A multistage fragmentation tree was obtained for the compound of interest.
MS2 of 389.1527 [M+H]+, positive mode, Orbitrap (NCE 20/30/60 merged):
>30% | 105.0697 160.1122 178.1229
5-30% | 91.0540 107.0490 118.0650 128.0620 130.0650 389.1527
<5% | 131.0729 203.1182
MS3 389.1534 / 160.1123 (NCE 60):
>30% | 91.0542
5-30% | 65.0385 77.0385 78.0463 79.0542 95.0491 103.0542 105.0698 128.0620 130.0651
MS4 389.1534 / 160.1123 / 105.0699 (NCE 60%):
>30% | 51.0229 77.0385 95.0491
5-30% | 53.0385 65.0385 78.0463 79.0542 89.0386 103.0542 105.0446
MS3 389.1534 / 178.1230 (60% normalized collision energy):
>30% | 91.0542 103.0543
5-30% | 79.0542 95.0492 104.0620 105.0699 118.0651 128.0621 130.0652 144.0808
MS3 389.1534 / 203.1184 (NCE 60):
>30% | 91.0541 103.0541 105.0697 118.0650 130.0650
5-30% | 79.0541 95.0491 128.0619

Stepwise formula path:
C20H25N2O4S+, minus C9H11NO4S gives C11H14N+, minus C3H5N gives C8H9+
C20H25N2O4S+, minus C9H9NO3S gives C11H16NO+
C20H25N2O4S+, minus C8H10O3S gives C12H15N2O+
Formula: C20H24N2O4S
Smiles: CS(=O)(=O)c1ccc(CNC(=O)N2CC(C)OC(c3ccccc3)C2)cc1
